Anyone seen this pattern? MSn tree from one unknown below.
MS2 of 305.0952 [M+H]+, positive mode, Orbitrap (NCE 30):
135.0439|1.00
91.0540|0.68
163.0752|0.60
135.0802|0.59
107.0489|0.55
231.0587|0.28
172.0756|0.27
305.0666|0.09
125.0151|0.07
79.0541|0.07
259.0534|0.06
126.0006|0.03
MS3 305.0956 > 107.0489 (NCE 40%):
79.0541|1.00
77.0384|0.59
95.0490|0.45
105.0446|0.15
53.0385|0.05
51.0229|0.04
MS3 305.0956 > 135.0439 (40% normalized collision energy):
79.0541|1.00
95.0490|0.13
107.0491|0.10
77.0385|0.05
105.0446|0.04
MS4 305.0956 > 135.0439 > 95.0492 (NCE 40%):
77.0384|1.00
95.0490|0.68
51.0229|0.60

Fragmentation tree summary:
C15H17N2O3S+ -(C8H10N2O2S)-> C7H7O+
C15H17N2O3S+ -(C7H10N2OS)-> C8H7O2+ -(C2O)-> C6H7O+
Question: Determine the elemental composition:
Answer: C15H16N2O3S
Question: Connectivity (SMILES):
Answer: CCOC(=O)C(Sc1nc(=O)cc(C)[nH]1)c1ccccc1
Question: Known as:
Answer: ETHYL 2-[(4-HYDROXY-6-METHYLPYRIMIDIN-2-YL)SULFANYL]-2-PHENYLACETATE
